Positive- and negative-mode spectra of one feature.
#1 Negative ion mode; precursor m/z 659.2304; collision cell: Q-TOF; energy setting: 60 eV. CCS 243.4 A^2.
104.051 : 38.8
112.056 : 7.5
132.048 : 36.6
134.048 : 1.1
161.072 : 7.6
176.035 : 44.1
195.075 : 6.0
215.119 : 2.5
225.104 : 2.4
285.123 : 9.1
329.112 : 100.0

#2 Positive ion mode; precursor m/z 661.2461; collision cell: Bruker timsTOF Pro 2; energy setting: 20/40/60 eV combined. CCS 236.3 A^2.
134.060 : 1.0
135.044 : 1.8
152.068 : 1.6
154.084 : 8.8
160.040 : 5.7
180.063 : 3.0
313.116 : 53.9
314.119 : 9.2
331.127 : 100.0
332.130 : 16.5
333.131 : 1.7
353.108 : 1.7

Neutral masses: 330.1188 from 659.2304 as [2M-H]-; 330.1194 from 661.2461 as [2M+H]+.
1. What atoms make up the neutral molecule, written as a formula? C15H17F3N2O3
2. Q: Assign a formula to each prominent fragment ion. from the [2M-H]- precursor, 329.112 C15H16F3N2O3-; 176.035 C9H6NO3-; 161.072 C9H9N2O-; 112.056 C6H7FN-; 104.051 C7H6N-
3. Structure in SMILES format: CC1(C(F)(F)F)CCN(C(=O)NCc2cccc(C(=O)O)c2)C1
